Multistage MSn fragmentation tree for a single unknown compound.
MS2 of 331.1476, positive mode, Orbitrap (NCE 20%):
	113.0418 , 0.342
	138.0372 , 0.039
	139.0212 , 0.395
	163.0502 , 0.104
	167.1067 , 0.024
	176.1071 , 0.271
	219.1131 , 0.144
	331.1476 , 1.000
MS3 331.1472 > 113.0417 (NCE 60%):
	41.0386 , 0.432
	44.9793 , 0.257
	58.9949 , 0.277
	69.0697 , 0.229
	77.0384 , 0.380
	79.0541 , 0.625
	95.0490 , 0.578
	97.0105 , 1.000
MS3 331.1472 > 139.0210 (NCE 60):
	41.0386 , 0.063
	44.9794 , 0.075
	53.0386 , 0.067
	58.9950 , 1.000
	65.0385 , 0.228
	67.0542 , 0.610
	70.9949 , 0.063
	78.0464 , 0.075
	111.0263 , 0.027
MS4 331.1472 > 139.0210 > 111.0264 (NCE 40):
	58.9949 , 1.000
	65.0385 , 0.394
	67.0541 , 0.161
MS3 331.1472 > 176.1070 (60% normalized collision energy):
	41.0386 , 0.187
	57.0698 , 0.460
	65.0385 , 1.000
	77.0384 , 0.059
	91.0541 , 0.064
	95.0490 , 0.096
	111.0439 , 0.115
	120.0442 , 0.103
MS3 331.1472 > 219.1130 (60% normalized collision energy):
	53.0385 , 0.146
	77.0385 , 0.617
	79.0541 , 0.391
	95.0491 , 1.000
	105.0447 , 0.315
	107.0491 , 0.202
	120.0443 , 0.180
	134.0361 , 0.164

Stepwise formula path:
C18H23N2O2S+ -(C12H14N2O2)-> C6H9S+
C18H23N2O2S+ -(C11H16N2O)-> C7H7OS+ -(CO)-> C6H7S+
C18H23N2O2S+ -(C7H9NOS)-> C11H14NO+
C18H23N2O2S+ -(C6H8S)-> C12H15N2O2+
What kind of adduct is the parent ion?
[M+H]+
What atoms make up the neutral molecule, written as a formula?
C18H22N2O2S
Tentative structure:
CCCCOc1cccc(C=NNC(=O)c2csc(C)c2C)c1
Name:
N'-(3-butoxybenzylidene)-4,5-dimethyl-3-thiophenecarbohydrazide
